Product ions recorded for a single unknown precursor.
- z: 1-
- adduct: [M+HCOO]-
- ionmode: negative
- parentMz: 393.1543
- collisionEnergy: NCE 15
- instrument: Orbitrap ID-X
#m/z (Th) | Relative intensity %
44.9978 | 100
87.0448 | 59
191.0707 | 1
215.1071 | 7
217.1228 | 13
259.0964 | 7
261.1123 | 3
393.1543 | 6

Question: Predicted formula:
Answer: C19H24O6
Question: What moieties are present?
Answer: ester; lactone; ketone; alcohol
Question: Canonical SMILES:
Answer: C=C1C(=O)OC2C=C(C)C(=O)C=CC(C)(O)CC(OC(=O)C(C)C)C12
Question: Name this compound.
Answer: tagitinin C
